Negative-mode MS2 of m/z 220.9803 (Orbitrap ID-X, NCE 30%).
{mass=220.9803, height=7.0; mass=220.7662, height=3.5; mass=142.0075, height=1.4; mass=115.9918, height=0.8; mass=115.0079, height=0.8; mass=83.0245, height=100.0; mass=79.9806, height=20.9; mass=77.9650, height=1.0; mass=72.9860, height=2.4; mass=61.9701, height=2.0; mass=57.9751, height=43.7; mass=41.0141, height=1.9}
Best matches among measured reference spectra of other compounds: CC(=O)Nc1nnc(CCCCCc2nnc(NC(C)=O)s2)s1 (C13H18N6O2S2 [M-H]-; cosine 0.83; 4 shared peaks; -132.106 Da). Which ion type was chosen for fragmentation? [M-H]-. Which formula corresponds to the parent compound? C4H6N4O3S2. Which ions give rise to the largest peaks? 79.9806 H2NO2S-. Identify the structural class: Azoles / Thiadiazoles. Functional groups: amide, sulfonamide. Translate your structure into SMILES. CC(=O)Nc1nnc(S(N)(=O)=O)s1. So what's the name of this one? acetazolamide.
